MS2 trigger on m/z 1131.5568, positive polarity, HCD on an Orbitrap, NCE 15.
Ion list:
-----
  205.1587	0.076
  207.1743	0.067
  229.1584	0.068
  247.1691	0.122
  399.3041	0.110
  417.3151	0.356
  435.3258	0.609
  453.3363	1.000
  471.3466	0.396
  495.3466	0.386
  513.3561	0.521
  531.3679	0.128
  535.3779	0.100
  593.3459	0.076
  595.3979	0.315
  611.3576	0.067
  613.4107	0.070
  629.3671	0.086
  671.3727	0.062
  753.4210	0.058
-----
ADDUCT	[M+H]+
FORMULA	C55H86O24
NP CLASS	Terpenoids; Triterpenoids
SMILES	CC=C(C)C(=O)OC1C(O)C2(COC(C)=O)C(O)CC3(C)C(=CCC4C5(C)CCC(OC6OC(C(=O)O)C(OC7OC(CO)C(O)C(O)C7O)C(O)C6OC6OC(CO)C(O)C(O)C6O)C(C)(CO)C5CCC43C)C2CC1(C)C
REPORTED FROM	Aesculus chinensis, Aesculus hippocastanum
